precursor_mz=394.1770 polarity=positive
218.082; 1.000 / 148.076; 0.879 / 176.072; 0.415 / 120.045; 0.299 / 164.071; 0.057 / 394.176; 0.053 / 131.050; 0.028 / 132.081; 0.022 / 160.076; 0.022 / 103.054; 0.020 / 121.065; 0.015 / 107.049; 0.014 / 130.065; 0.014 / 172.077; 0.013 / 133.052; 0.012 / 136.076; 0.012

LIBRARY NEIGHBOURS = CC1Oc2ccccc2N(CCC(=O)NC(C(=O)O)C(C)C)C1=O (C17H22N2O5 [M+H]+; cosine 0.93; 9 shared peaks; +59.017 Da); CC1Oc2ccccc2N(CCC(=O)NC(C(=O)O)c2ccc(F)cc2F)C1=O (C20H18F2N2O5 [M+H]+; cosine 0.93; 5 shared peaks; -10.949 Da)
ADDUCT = [M+H]+
FORMULA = C22H23N3O4
FRAGMENTS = 218.082 C12H12NO3+, 176.072 C10H10NO2+, 164.071 C9H10NO2+, 148.076 C9H10NO+, 120.045 C7H6NO+
SMILES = CC1Oc2ccccc2N(CCC(=O)N2CC(C(N)=O)Cc3ccccc32)C1=O
INSTRUMENT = Bruker timsTOF Pro 2
COLLISION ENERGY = 20/40/60 eV combined
CCS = 189.8
